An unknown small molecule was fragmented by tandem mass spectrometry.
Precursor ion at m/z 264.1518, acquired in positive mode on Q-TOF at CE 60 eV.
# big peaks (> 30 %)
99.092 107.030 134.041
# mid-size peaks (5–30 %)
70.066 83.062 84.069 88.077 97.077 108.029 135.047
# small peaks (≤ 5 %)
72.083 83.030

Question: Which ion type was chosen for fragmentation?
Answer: [M+H]+
Question: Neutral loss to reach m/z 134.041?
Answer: C6H14N2O
Question: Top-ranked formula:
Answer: C14H18FN3O
Question: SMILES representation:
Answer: N#Cc1cc(F)ccc1CN1CCN(CCO)CC1
